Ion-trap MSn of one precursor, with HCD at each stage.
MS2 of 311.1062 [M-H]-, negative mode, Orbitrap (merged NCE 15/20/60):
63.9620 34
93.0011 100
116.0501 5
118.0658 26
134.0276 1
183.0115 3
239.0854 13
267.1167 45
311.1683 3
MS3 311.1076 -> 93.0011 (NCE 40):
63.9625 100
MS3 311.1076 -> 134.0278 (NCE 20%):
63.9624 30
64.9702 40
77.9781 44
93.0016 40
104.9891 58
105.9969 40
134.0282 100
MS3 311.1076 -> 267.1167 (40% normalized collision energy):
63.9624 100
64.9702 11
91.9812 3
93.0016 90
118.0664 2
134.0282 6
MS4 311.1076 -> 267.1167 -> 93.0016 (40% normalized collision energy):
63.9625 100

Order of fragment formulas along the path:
C14H19N2O4S- -(C12H14N2O2)-> C2H5O2S-
C14H19N2O4S- -(C10H11NO2)-> C4H8NO2S-
C14H19N2O4S- -(CO2)-> C13H19N2O2S- -(C11H14N2)-> C2H5O2S-
Which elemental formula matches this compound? C14H20N2O4S
Proposed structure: OC(=O)C(c1ccccc1)N1CCN(S(=O)(=O)CC)CC1
